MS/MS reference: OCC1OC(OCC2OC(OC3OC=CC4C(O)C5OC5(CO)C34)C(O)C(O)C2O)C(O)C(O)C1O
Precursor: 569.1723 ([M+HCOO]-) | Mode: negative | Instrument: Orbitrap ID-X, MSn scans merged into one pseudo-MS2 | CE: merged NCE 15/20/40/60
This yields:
s 30-100%:
59.014 179.055 71.014 89.024
m 5-30%:
181.050 161.045 119.034 101.024 41.003 113.024 143.034 85.029
